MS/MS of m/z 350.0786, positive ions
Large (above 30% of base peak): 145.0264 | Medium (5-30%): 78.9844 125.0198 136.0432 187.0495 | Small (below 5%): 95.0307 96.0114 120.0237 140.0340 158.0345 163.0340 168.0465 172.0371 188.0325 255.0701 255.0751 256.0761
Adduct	[M+H]+
Formula	C13H14F3N3O3S
Precursor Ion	C13H15F3N3O3S+
Fragments	145.0264 C7H4F3+; 136.0432 C4H10NO2S+; 125.0198 C7H3F2+; 78.9844 CH3O2S+
Rdbe	7
Name	N-(2-{3-[3-(trifluoromethyl)phenyl]-1,2,4-oxadiazol-5-yl}propan-2-yl)methanesulfonamide
Smiles	CC(C)(NS(C)(=O)=O)c1nc(-c2cccc(C(F)(F)F)c2)no1
Instrument	Bruker timsTOF Pro 2
Collision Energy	60 eV
Ccs	174.1
